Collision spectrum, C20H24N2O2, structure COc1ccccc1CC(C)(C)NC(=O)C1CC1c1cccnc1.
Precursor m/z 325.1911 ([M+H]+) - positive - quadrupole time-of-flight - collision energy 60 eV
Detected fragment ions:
91.055	27	C7H7+
117.058	13	C8H7N+
118.066	100	C8H8N+
120.081	2	C8H10N+
121.066	3	C8H9O+
128.050	3	C9H6N+
146.061	7	C9H8NO+
Collision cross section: 189.6
